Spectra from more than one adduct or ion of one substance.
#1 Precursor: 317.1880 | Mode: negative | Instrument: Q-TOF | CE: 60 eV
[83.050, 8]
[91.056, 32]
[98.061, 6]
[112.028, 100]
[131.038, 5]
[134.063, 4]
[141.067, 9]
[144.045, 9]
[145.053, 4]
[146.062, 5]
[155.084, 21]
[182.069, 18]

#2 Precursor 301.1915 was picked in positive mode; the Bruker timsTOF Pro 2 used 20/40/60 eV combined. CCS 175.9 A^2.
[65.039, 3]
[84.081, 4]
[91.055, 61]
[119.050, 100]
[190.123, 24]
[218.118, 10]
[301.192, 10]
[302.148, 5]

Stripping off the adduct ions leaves 318.1953 from 317.1880 as [M-H]-; 318.1948 from 301.1915 as [M+H-H2O]+.
Top-ranked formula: C18H26N2O3. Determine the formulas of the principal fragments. from the [M-H]- precursor, 182.069 C8H10N2O3-; 155.084 C7H11N2O2-; 144.045 C9H6NO-; 141.067 C6H9N2O2-; 91.056 C7H7-. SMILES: Cc1ccccc1C(=O)NC(C(=O)NCC(O)C1CC1)C(C)C.
